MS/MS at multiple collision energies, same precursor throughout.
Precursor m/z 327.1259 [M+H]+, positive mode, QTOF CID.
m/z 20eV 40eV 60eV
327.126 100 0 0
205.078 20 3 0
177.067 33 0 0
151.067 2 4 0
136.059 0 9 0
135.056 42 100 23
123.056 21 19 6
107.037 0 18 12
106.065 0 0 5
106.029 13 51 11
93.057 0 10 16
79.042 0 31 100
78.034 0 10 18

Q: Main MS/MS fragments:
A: 205.078 C11H10FN2O+, 135.056 C7H7N2O+, 123.056 C6H7N2O+, 106.029 C6H4NO+, 78.034 C5H4N+
Q: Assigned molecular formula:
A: C17H15FN4O2
Q: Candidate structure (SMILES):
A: N(CCc1nc(-c2ccc(C)c(F)c2)no1)C(=O)c1ccncc1
